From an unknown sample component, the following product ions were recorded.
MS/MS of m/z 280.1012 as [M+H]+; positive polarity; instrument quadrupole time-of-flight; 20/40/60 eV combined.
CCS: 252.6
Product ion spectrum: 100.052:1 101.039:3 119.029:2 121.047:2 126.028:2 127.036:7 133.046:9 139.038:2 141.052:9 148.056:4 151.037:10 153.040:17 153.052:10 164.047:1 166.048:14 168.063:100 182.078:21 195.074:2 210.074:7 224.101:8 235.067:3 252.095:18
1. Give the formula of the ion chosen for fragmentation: C12H12F2N5O+
2. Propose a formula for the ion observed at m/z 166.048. C9H6F2N+
3. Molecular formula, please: C12H11F2N5O
4. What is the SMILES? O=C(Cn1cnnn1)N1CCc2c(F)ccc(F)c2C1
